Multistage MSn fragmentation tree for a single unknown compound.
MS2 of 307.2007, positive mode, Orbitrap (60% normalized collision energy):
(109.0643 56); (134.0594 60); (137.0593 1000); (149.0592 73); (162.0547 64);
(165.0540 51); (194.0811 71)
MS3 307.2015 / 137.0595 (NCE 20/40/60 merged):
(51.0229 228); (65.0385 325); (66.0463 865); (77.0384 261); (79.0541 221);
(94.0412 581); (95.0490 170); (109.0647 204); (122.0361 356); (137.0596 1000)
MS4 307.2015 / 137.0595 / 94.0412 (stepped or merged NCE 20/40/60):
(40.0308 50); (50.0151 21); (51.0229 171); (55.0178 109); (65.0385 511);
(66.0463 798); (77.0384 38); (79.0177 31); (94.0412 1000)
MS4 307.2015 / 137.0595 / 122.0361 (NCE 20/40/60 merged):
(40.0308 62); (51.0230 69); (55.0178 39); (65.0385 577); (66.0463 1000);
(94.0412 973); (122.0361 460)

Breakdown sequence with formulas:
C17H27N2O3+, minus C9H18N2O gives C8H9O2+, minus C2H3O gives C6H6O+
C17H27N2O3+, minus C9H18N2O gives C8H9O2+, minus CH3 gives C7H6O2+
{"adduct": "[M+H]+", "formula": "C17H26N2O3", "smiles": "c1(CNC2CC2)cccc(OC)c1OCC(=O)NC(C)(C)C"}
